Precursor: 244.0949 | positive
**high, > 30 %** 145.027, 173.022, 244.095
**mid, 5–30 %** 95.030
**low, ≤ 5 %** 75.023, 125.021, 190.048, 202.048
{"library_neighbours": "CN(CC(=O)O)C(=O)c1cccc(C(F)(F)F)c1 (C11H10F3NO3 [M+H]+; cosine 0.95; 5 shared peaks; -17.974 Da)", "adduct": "[M+H-NH3]+", "formula": "C12H15F3N2O", "fragments": "202.048 C9H7F3NO+; 173.022 C8H4F3O+; 145.027 C7H4F3+", "smiles": "C(NC(=O)c1ccc(C(F)(F)F)cc1)C(C)CN", "instrument": "Bruker timsTOF Pro 2", "collision_energy": "stepped 20/40/60 eV", "ccs": "149.6"}
